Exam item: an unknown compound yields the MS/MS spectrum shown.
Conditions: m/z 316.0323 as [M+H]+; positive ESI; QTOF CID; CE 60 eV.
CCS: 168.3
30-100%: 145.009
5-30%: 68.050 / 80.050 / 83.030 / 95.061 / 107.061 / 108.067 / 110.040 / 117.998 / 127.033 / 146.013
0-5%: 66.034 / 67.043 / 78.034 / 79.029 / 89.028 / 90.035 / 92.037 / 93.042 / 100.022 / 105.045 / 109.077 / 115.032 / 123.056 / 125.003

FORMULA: C12H11ClFN3O2S
GROUPS: aniline nitrogen, sulfonamide, benzene ring, imidazole, aryl fluoride, aryl chloride
NAME: N-(3-chloro-4-fluorophenyl)-5H,6H,7H-pyrrolo[1,2-a]imidazole-3-sulfonamide
SMILES: O=S(=O)(Nc1ccc(F)c(Cl)c1)c1cnc2n1CCC2
